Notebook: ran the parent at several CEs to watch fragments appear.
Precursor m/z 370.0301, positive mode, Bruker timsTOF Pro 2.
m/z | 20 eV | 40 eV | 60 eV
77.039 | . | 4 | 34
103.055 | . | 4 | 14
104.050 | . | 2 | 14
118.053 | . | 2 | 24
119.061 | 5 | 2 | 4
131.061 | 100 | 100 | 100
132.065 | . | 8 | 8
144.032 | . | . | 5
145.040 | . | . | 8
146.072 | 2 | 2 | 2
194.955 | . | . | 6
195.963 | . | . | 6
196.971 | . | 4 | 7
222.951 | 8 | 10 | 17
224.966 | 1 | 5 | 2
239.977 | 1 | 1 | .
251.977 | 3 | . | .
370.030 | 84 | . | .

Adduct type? [M+H]+. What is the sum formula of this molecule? C16H12BrN5O. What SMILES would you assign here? O=C(NCc1ccc2c[nH]nc2c1)c1c[nH]c2ncc(Br)cc12. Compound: 5-bromo-N-[(2H-indazol-6-yl)methyl]-1H-pyrrolo[2,3-b]pyridine-3-carboxamide.
